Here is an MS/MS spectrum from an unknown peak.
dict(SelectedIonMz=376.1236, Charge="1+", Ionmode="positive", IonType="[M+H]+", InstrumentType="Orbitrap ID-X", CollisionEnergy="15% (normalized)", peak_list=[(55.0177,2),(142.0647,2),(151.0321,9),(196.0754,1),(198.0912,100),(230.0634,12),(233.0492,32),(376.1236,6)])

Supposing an [M+H]+ ion, M works out to 376.1236 - 1.0073 = 375.1163 Da.
Mass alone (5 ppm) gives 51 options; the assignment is C20H17N5OS, error +2.5 ppm, RDBE 15.
Key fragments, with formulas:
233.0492 C10H9N4OS+, loss of C10H9N
230.0634 C13H12NOS+, loss of C7H6N4
198.0912 C13H12NO+, loss of C7H6N4S
Taken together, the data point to O=C(CCSc1nnnn1-c1ccccc1)Nc1cccc2ccccc12 (C20H17N5OS).
